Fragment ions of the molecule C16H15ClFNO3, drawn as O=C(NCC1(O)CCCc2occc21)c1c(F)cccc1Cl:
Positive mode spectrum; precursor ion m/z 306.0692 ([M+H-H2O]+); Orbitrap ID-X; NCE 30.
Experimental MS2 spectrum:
105.070 | 8 = C8H9+; 123.080 | 2 = C8H11O+; 133.065 | 32 = C9H9O+; 156.985 | 100 = C7H3ClFO+; 158.060 | 4 = C10H8NO+; 174.012 | 20 = C7H6ClFNO+
278.074 | 4 = C15H14ClFNO+; 306.069 | 6 = C16H14ClFNO2+
